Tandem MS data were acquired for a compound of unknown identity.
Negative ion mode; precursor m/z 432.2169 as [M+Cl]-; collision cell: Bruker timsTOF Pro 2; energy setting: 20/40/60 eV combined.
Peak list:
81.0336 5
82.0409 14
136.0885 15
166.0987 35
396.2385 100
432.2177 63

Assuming [M+Cl]-, what neutral mass results? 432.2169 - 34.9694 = 397.2475 Da.
37 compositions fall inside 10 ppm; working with C22H31N5O2 (-0.7 ppm; RDBE 10).
Diagnostic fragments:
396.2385 C22H30N5O2-, loss of hydrogen chloride (ClH)
166.0987 C8H12N3O-, loss of C14H19ClN2O
136.0885 C7H10N3-, loss of C15H21ClN2O2
82.0409 C3H4N3-, loss of C19H27ClN2O2
81.0336 C5H5O-, loss of C17H26ClN5O
Suggested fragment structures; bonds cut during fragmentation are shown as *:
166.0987 *Nc1ccnn1CC1CCOC1
82.0409 *Nc1ccnn1*
Taken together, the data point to C1CN(C(C)(C)CNC(=O)Nc2ccnn2CC2CCOC2)Cc2ccccc21 (C22H31N5O2).
